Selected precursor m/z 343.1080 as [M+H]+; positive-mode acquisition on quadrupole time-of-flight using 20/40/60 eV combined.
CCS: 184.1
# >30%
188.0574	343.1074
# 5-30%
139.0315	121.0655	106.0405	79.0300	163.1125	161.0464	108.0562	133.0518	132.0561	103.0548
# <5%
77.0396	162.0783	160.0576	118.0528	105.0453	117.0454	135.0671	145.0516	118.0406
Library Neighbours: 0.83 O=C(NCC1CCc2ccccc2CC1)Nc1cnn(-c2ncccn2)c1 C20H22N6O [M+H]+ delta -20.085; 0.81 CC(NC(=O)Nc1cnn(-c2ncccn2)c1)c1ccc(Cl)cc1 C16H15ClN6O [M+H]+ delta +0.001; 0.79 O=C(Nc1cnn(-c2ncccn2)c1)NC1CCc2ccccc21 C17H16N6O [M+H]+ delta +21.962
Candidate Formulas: C16H15ClN6O (+3.3 ppm), C11H20FN2O7P (+4.4 ppm), C15H25Cl2FOS (+5.9 ppm), C14H25ClFO2PS (+6.4 ppm), C17H20ClFO4 (-7.9 ppm); 89 CHNOPSFCl formulas within 10 ppm
Formula: C16H15ClN6O
Smiles: Cc1ccc(Cl)cc1CNC(=O)Nc1cnn(-c2ncccn2)c1
Name: 1-[(5-chloro-2-methylphenyl)methyl]-3-[1-(pyrimidin-2-yl)-1H-pyrazol-4-yl]urea
